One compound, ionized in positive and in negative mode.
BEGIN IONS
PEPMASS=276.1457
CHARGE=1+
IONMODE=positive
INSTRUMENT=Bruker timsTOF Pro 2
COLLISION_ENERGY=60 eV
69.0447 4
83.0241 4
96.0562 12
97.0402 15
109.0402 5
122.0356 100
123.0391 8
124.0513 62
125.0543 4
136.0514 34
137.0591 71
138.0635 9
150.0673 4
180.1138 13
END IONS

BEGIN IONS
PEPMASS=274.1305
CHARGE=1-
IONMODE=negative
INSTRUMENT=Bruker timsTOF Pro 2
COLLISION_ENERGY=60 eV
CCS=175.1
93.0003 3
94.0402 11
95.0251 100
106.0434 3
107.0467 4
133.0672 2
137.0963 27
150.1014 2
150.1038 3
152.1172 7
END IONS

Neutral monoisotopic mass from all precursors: 275.1384 from 276.1457 as [M+H]+; 275.1378 from 274.1305 as [M-H]-.
1. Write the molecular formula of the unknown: C13H17N5O2
2. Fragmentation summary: from the [M-H]- precursor, 150.1038 C8H12N3-; 95.0251 C4H3N2O-; 94.0402 C4H4N3-
3. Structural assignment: CC(C)Cc1cc(NC(=O)c2ccc(=O)[nH]n2)n(C)n1
